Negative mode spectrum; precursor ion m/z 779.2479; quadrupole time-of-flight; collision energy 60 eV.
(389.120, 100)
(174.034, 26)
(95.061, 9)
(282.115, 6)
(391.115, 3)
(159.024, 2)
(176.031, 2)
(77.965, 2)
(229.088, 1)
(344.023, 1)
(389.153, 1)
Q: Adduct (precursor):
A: [2M-H]-
Q: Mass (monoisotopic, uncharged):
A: 390.1274
Q: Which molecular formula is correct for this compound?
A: C17H19FN6O2S
Q: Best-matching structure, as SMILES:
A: CCn1cc(S(=O)(=O)NC2CCc3nnc(-c4ccc(F)cc4)n3C2)cn1
Q: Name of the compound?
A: 1-ethyl-N-[3-(4-fluorophenyl)-5H,6H,7H,8H-[1,2,4]triazolo[4,3-a]pyridin-6-yl]-1H-pyrazole-4-sulfonamide
